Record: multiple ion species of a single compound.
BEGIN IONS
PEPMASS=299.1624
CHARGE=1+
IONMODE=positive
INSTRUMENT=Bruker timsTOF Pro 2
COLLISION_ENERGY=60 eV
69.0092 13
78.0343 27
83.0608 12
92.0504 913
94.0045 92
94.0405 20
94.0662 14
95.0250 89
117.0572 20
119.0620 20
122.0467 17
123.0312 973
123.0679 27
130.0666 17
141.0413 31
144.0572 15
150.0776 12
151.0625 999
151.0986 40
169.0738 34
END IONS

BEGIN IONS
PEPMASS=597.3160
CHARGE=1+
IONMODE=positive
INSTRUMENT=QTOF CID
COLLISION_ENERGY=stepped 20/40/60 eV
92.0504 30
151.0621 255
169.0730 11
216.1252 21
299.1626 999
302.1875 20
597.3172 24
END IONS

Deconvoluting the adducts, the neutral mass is 298.1551 from 299.1624 as [M+H]+; 298.1544 from 597.3160 as [2M+H]+.
{"formula": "C15H18N6O", "fragments": "from the [M+H]+ precursor, 151.0986 C7H11N4+, 151.0625 C6H7N4O+, 123.0312 C4H3N4O+, 94.0045 C3N3O+, 92.0504 C6H6N+", "smiles": "O=C(c1nc2n(n1)CCCN2)N(Cc1cccnc1)C1CC1", "name": "N-cyclopropyl-N-[(pyridin-3-yl)methyl]-4H,5H,6H,7H-[1,2,4]triazolo[1,5-a]pyrimidine-2-carboxamide"}
